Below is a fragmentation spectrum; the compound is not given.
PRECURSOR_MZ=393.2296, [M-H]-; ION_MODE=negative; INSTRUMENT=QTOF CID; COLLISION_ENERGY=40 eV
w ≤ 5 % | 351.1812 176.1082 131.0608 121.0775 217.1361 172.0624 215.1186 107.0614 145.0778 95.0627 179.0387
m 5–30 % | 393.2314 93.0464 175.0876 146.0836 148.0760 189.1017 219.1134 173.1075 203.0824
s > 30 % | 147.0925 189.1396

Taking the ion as [M-H]-, the neutral mass is 393.2296 + 1.0073 = 394.2369 Da.
Elemental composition C23H30N4O2 (0.0 ppm, RDBE 11), picked from 45 formulas within 10 ppm.
Key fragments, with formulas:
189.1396 C12H17N2-, loss of C11H12N2O2
175.0876 C10H11N2O-, loss of C13H18N2O
147.0925 C9H11N2-, loss of C14H18N2O2
146.0836 C9H10N2-, loss of C14H19N2O2
93.0464 C5H5N2-, loss of C18H24N2O2
Portions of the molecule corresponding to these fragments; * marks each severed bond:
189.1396 *C1C2CCC1(c1ccnn1C(C)C)C2
175.0876 *NCc1cccc(C(=O)N(C)C)c1
147.0925 *C1C2CCC1(c1ccnn1*)C2
146.0836 *C1C2CCC1(c1ccnn1*)C2
The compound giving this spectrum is N-{[3-(dimethylcarbamoyl)phenyl]methyl}-1-[1-(propan-2-yl)-1H-pyrazol-5-yl]bicyclo[2.1.1]hexane-5-carboxamide, C23H30N4O2, SMILES CC(C)n1nccc1C12CCC(C1)C2C(=O)NCc1cccc(C(=O)N(C)C)c1.
No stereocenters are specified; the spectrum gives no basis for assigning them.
